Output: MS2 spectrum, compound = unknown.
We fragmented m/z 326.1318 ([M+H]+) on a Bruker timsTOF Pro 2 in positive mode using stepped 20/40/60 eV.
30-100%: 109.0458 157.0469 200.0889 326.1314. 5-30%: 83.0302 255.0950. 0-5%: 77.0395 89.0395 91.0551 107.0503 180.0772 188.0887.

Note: [M+H]+ assumed; M = 326.1318 - 1.0073 = 325.1245 Da.
Mass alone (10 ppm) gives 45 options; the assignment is C15H17F2N3O3, error +2.2 ppm, RDBE 8.
How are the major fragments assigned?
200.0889 C10H12F2NO+, loss of C5H6N2O2
157.0469 C8H7F2O+, loss of C7H11N3O2
For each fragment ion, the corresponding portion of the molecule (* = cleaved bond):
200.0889 *CN(C)Cc1ccccc1OC(F)F
157.0469 *Cc1ccccc1OC(F)F
The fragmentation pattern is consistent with Cc1cc(NC(=O)CN(C)Cc2ccccc2OC(F)F)no1, formula C15H17F2N3O3.
